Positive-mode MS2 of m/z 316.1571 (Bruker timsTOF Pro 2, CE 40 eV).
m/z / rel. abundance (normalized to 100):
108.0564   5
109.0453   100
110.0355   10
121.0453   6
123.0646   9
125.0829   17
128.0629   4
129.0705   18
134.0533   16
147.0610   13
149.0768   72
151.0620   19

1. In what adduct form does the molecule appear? [M+H]+
2. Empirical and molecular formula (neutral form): C16H18FN5O
3. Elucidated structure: c1(F)ccc(C2CC(NC(=O)N3CCn4ncnc4C3)C2)cc1
